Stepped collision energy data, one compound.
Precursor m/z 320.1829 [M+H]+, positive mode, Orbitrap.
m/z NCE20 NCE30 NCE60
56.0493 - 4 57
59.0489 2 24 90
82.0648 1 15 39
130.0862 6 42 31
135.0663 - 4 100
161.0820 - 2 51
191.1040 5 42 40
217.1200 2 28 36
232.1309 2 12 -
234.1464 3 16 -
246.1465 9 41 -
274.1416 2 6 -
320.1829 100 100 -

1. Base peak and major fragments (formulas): 246.1465 C11H16N7+; 234.1464 C10H16N7+; 232.1309 C10H14N7+; 217.1200 C10H13N6+; 191.1040 C8H11N6+; 130.0862 C6H12NO2+; 82.0648 C5H8N+; 59.0489 C3H7O+
2. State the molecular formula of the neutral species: C14H21N7O2
3. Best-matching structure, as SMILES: n1cnc2c(nnn2CC)c1N1CCN(C(=O)COCC)CC1
